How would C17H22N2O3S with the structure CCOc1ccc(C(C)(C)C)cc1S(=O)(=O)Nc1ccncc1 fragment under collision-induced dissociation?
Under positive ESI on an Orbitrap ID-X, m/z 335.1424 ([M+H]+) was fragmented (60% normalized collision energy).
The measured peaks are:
291.079  23 <C14H15N2O3S+>, 182.039  10 <C9H10O2S+>, 157.006  17 <C5H5N2O2S+>, 149.096  13 <C10H13O+>, 148.088  8 <C10H12O+>, 133.065  9, 121.065  15 <C8H9O+>, 105.070  8 <C8H9+>, 95.060  100 <C5H7N2+>, 94.052  24 <C5H6N2+>, 93.045  16 <C5H5N2+>, 57.070  29 <C4H9+>
